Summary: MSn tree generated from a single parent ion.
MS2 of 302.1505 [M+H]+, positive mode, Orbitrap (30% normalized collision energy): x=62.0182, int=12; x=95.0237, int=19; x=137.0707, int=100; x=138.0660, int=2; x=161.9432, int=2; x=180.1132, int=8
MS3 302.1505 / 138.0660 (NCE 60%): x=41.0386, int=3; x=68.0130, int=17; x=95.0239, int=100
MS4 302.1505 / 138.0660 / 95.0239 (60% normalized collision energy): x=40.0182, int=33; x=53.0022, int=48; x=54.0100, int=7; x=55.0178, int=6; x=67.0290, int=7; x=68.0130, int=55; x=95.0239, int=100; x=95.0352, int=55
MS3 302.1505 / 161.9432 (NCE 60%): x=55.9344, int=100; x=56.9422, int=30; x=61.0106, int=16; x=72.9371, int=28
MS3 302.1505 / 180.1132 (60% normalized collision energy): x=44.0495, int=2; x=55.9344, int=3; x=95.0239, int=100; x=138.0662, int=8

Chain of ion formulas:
C16H20N3O3+, minus C10H12O2 gives C6H8N3O+, minus C2H5N gives C4H3N2O+
C16H20N3O3+, minus C7H6O2 gives C9H14N3O+
Empirical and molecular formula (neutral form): C16H19N3O3
Canonical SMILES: CC(C)n1cc(C(=O)N2CCOc3cc(O)ccc3C2)cn1
